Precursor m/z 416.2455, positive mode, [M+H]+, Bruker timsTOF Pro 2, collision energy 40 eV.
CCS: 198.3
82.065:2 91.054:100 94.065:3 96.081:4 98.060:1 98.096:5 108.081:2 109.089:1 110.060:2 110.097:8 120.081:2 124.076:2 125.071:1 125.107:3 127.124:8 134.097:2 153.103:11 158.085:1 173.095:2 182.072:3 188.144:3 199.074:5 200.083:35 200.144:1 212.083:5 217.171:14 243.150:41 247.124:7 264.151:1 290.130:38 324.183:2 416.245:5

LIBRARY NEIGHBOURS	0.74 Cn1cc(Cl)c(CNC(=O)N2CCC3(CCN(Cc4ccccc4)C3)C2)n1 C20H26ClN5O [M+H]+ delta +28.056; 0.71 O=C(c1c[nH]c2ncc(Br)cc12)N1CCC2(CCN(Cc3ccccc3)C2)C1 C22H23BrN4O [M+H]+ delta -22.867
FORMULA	C25H29N5O
FRAGMENTS	290.130 C18H16N3O+, 243.150 C15H19N2O+, 91.054 C7H7+
DIAGNOSTIC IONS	91.054 = benzyl/tropylium
RDBE	14
GROUPS	tertiary amine; urea; benzene ring; pyrrolidine; pyrazole
SMILES	Cn1cc(NC(=O)N2CCC3(CCN(Cc4ccccc4)C3)C2)c(-c2ccccc2)n1
